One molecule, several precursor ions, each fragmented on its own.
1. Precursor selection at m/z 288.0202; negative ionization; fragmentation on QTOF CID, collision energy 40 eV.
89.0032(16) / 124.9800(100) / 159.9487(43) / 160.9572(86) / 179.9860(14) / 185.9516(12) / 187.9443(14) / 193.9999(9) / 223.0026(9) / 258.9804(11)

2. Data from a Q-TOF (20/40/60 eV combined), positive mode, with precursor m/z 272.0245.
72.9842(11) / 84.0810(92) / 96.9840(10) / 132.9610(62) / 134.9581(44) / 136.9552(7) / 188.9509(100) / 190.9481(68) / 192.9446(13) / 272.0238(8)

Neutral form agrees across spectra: 289.0275 from 288.0202 as [M-H]-, 289.0278 from 272.0245 as [M+H-H2O]+.
Formula: C12H13Cl2NO3
Fragments: from the [M-H]- precursor, 179.9860 C8H3ClNO2-, 160.9572 C6H3Cl2O-, 159.9487 C6H2Cl2O-, 124.9800 C6H2ClO-, 89.0032 C6HO-
Smiles: CC(O)C1(NC(=O)c2cc(Cl)cc(Cl)c2O)CC1
Name: 3,5-dichloro-2-hydroxy-N-[1-(1-hydroxyethyl)cyclopropyl]benzamide
